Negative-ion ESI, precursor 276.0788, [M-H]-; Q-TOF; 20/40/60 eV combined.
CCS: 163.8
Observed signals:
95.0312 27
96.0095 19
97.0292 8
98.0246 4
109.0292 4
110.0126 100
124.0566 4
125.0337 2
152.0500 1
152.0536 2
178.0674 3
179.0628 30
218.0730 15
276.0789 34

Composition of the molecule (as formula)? C13H12FN3O3
Putative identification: 2-(3,6-dioxo-1,2,3,6-tetrahydropyridazin-1-yl)-N-[(3-fluorophenyl)methyl]acetamide
Propose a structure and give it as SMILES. O=C(Cn1[nH]c(=O)ccc1=O)NCc1cccc(F)c1
